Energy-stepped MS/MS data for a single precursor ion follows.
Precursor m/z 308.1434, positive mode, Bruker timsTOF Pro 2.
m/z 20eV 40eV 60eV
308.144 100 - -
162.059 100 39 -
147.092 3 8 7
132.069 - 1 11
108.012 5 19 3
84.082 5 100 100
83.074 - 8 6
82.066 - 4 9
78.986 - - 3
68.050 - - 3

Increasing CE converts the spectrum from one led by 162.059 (C6H12NO2S+) to one led by 84.082 (C5H10N+).
adduct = [M+H]+
fragments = 162.059 C6H12NO2S+, 132.069 C8H8N2+, 108.012 C2H6NO2S+, 84.082 C5H10N+
formula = C15H21N3O2S
smiles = CCc1nc2ccccc2n1C1CCCN(S(C)(=O)=O)C1
name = 2-ethyl-1-(1-methanesulfonylpiperidin-3-yl)-1H-1,3-benzodiazole
